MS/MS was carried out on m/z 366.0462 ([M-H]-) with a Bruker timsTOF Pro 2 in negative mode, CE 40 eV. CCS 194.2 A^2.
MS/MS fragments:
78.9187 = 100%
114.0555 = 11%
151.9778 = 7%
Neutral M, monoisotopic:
367.0532
So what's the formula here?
C15H18BrN3O3
Which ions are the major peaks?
78.9187 Br-
Substructure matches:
amide, furan, pyrazole, aryl bromide
Structure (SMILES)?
c1cc(Br)oc1CN(C)C(=O)c1n[nH]c2c1CC(C)OC2C
Assigned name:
rac-(5R,7S)-N-[(5-bromofuran-2-yl)methyl]-N,5,7-trimethyl-1H,4H,5H,7H-pyrano[3,4-c]pyrazole-3-carboxamide
